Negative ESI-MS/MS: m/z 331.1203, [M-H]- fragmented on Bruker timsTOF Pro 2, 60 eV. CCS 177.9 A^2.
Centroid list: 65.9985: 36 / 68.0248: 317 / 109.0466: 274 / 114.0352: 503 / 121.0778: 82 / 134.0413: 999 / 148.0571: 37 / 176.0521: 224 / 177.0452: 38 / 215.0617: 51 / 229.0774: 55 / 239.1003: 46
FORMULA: C16H17FN4O3
GROUPS: carboxylic acid, amide, benzene ring, aryl fluoride
SMILES: Cc1cc(C(=O)NC2CC(C(=O)O)CC2n2ccnn2)ccc1F
NAME: (3R,4S)-3-(4-fluoro-3-methylbenzamido)-4-(1H-1,2,3-triazol-1-yl)cyclopentane-1-carboxylic acid
